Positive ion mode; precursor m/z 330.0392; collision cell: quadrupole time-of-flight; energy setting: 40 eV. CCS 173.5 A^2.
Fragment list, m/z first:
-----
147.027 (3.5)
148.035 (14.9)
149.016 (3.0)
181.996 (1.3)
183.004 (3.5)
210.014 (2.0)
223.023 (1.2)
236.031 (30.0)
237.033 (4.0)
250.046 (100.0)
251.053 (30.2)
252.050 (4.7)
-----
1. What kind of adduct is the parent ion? [M+H]+
2. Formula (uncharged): C14H16ClNO2S2
3. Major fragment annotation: 252.050 C12H14NOS2+; 250.046 C13H13ClNS+; 236.031 C12H11ClNS+
4. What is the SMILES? CC(C)(c1nc(-c2ccc(Cl)cc2)c(C)s1)S(C)(=O)=O
